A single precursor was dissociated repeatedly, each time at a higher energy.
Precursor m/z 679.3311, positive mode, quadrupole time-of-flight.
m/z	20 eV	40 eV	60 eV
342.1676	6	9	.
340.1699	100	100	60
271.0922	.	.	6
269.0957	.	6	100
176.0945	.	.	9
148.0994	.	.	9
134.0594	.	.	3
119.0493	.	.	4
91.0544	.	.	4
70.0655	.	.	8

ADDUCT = [2M+H]+
FRAGMENTS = 269.0957 C12H17N2O3S+
FORMULA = C16H25N3O3S
SMILES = CCS(=O)(=O)NCCNC(=O)c1ccc(CN2CCCC2)cc1
NAME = N-(2-ethanesulfonamidoethyl)-4-[(pyrrolidin-1-yl)methyl]benzamide
